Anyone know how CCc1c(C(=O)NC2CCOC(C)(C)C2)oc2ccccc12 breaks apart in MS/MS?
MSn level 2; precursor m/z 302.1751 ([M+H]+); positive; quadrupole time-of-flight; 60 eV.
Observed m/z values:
dominant (above 30% of base peak) at m/z 91.054; 115.055; 117.070; 127.054; 128.062; 145.065; 173.059.
intermediate (5-30%) at m/z 131.048; 144.058; 155.051.
minor (below 5%) at m/z 67.054; 69.069; 77.039; 95.086; 102.046; 107.050.
Collision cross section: 171.6
